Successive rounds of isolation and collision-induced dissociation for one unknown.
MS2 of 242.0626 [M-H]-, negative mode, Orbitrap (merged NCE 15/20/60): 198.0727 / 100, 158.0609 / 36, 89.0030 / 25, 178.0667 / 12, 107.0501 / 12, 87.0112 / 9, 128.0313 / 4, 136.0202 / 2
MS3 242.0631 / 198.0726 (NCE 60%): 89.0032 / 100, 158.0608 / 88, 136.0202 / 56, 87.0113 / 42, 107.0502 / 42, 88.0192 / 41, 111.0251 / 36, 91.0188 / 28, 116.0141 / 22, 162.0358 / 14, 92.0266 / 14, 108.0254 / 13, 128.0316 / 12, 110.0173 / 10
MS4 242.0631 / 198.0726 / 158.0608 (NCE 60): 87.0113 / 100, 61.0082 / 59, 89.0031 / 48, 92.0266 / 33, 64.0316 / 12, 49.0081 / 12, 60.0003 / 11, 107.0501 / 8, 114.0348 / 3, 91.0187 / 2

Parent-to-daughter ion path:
C11H10F2NO3-, minus CO2 gives C10H10F2NO-, minus F2H2 gives C10H8NO-
formula: C11H11F2NO3
smiles: N(C(=O)C(C)C)c1cc(C(=O)O)c(F)cc1F
